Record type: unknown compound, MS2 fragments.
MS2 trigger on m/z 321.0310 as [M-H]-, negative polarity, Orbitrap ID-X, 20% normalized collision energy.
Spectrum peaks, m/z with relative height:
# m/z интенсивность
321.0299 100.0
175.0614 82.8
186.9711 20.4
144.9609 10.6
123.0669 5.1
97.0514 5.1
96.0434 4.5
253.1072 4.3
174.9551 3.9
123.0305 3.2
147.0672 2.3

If [M-H]- is correct, the neutral compound is 321.0310 + 1.0073 = 322.0383 Da.
Neutral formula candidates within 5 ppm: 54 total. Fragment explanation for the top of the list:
C9H11FN4O6S -0.2 ppm, 85%
C13H12ClN4O2P -1.1 ppm, 93%
C14H12Cl2N4O -1.7 ppm, 93%
C8H9F2N6O4P -2.5 ppm, 93%
C12H10N4O5S +3.4 ppm, 71%
Parsimony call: C14H12Cl2N4O (-1.7 ppm, RDBE 10) beats C13H12ClN4O2P, which covers the fragments equally but needs more heteroatom kinds.
What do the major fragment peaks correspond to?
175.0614 C8H7N4O-, loss of C6H4Cl2
144.9609 C6H3Cl2-, loss of C8H8N4O
97.0514 C3H5N4-, loss of C11H6Cl2O
96.0434 C3H4N4-, loss of C11H7Cl2O
Each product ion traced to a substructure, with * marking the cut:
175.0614 *c1ccc(CNc2n[nH]c(C)n2)o1
144.9609 *c1cc(Cl)cc(Cl)c1
97.0514 *Nc1n[nH]c(C)n1
96.0434 *Nc1n[nH]c(C)n1
Formula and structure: C14H12Cl2N4O; c1(-c2cc(Cl)cc(Cl)c2)ccc(CNc2n[nH]c(C)n2)o1
Other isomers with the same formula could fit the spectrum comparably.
